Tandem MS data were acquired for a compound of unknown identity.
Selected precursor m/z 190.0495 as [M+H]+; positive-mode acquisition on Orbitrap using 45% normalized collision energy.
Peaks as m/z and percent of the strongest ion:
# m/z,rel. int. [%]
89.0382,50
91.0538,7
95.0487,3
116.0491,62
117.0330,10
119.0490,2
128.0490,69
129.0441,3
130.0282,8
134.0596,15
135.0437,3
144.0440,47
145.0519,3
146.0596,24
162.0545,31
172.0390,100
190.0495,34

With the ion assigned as [M+H]+, the free molecule has mass 190.0495 - 1.0073 = 189.0422.
The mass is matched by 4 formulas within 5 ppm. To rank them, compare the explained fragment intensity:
C10H7NO3 -2.0 ppm, 99%
C8H9F2NS -0.8 ppm, 13%
C5H8ClN5O +2.6 ppm, 0%
C5H7F4NO2 +4.9 ppm, 0%
With C10H7NO3, the peak at m/z 172.0390 becomes C10H6NO2+; with C8H9F2NS it stays unassigned.
We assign C10H7NO3, which fits the MS/MS peaks best (-2.0 ppm; RDBE = 8).
Fragments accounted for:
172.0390 C10H6NO2+, loss of water (H2O)
162.0545 C9H8NO2+, loss of carbon monoxide (CO)
144.0440 C9H6NO+, loss of formic acid (or H2O + CO) (CH2O2)
128.0490 C9H6N+, loss of CH2O3
116.0491 C8H6N+, loss of C2H2O3
Classification: Organoheterocyclic compounds > Isoquinolines and derivatives
What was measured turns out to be c1cccc2c(C(=O)O)c[nH]c(=O)c12, i.e. C10H7NO3.
